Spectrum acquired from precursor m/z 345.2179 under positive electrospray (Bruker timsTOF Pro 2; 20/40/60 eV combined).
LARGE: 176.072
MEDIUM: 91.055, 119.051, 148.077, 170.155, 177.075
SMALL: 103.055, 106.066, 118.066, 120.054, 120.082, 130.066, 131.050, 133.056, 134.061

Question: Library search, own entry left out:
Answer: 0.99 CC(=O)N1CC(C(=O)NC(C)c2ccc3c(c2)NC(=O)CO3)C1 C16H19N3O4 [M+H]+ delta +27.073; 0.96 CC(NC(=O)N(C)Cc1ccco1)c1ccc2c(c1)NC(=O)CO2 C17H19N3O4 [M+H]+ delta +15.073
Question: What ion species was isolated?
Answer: [M+H]+
Question: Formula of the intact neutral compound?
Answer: C20H28N2O3
Question: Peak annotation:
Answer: 176.072 C10H10NO2+; 170.155 C10H20NO+; 148.077 C9H10NO+; 120.082 C8H10N+; 119.051 C8H7O+; 91.055 C7H7+
Question: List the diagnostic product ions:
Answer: 91.055 = benzyl/tropylium
Question: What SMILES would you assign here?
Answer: CC(NC(=O)CC1CCC(C)(C)CC1)c1ccc2c(c1)NC(=O)CO2
